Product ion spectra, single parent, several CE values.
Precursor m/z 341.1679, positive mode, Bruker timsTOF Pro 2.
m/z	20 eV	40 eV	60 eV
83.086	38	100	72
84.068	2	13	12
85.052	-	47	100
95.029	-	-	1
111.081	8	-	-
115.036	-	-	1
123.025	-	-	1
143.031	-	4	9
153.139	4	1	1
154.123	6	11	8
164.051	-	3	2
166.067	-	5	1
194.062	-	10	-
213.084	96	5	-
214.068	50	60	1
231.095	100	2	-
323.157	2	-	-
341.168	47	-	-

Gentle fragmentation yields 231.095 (C10H13F2N2O2+) as the main ion, while stronger fragmentation makes 85.052 (C4H7NO+) the main ion.
1. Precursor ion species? [M+H]+
2. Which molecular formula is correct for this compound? C17H22F2N2O3
3. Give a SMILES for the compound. O=C(COc1cc(F)ccc1F)NCCNC(=O)C1CCCCC1
4. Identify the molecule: N-[2-(cyclohexylformamido)ethyl]-2-(2,5-difluorophenoxy)acetamide
